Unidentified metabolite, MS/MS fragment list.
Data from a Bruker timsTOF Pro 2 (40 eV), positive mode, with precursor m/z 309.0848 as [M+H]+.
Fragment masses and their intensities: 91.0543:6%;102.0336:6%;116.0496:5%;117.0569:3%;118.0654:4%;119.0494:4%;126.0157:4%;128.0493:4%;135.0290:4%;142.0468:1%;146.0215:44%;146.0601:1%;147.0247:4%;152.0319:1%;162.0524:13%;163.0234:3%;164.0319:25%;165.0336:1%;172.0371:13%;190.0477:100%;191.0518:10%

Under [M+H]+, neutral M equals 309.0848 - 1.0073 = 308.0775 Da.
Elemental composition C15H11F3N2O2 (+0.8 ppm, RDBE 10), picked from 66 formulas within 10 ppm.
Peak-by-peak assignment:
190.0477 C8H7F3NO+, loss of C7H5NO
172.0371 C8H5F3N+, loss of C7H7NO2
164.0319 C6H5F3NO+, loss of C9H7NO
162.0524 C7H7F3N+, loss of C8H5NO2
146.0215 C6H3F3N+, loss of C9H9NO2
118.0654 C8H8N+, loss of C7H4F3NO2
116.0496 C8H6N+, loss of C7H6F3NO2
102.0336 C7H4N+, loss of C8H8F3NO2
91.0543 C7H7+, loss of C8H5F3N2O2
Here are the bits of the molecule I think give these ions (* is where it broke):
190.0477 *CCn1cc(C(F)(F)F)ccc1=O
164.0319 *n1cc(C(F)(F)F)ccc1=O
102.0336 *c1ccc(C#N)cc1
Best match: c1cc(=O)n(CCOc2ccc(C#N)cc2)cc1C(F)(F)F [C15H11F3N2O2]
